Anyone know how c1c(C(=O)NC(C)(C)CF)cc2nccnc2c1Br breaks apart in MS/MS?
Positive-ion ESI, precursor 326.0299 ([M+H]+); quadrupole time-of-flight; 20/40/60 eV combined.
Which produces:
Dominant [above 30% of base peak]: 208.972 251.977 326.031
Intermediate [5-30%]: 129.045 130.053 206.956 234.951
CCS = 166.3
